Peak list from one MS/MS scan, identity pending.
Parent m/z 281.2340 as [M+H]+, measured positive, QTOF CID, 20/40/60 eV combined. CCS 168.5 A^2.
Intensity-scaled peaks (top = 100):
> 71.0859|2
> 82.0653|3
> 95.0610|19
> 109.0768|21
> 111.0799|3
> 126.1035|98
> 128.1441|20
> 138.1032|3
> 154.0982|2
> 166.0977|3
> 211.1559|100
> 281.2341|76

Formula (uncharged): C15H28N4O
Which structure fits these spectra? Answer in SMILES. CCN(CC(=O)Nc1c(C)nn(C)c1C)C(C)C(C)C
